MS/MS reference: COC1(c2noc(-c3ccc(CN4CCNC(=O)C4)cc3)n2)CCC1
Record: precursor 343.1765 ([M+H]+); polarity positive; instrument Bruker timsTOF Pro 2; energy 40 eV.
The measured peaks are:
118.042:1.00
116.050:0.47
215.082:0.42
159.056:0.37
90.047:0.26
228.090:0.20
131.060:0.19
132.047:0.14
85.065:0.09
89.039:0.08
172.064:0.07
172.100:0.06
144.068:0.05
171.092:0.05
200.095:0.05
